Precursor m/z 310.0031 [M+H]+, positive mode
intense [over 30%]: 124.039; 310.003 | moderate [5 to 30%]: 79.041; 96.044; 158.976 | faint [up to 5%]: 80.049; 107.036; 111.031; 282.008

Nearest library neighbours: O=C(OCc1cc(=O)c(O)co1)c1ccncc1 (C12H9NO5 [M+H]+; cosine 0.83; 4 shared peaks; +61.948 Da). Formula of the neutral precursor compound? C14H9Cl2NO3. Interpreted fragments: 158.976 C7H5Cl2+; 124.039 C6H6NO2+; 79.041 C5H5N+. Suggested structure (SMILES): O=C(COC(=O)c1ccncc1)c1ccc(Cl)c(Cl)c1. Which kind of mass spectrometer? Orbitrap ID-X. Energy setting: NCE 45.
